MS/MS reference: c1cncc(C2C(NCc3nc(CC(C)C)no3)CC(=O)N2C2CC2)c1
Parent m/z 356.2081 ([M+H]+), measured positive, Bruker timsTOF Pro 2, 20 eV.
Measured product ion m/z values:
#m/z	norm. int.
356.2083	999
314.1976	23
299.1511	38
230.1296	917
201.1031	370
188.1193	99
173.1086	53
173.0718	45
159.0928	47
147.0929	32
127.0874	27
Ion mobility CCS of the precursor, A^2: 189.7
